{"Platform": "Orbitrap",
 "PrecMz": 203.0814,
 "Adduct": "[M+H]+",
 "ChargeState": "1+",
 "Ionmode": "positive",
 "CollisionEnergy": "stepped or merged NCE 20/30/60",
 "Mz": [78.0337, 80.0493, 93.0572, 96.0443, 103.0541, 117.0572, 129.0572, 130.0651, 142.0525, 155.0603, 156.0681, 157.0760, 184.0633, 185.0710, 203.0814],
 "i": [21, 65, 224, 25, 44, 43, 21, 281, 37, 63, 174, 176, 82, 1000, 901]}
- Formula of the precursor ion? C11H11N2O2+
- In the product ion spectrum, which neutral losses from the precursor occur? H2O (water) to 185.0710; CH2O2 (formic acid (or H2O + CO)) to 157.0760
- Write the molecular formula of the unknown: C11H10N2O2
- What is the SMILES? O=C(O)c1cccn1Cc1ccncc1
- Can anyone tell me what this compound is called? 1-(pyridin-4-ylmethyl)-1H-pyrrole-2-carboxylic acid
